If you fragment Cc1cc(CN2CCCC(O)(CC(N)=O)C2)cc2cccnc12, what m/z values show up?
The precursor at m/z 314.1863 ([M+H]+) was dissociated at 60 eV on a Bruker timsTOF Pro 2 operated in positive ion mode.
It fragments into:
117.0577 152
127.0547 91
128.0626 180
129.0697 90
130.0653 86
141.0576 107
154.0656 436
156.0813 999
Collision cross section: 177.9
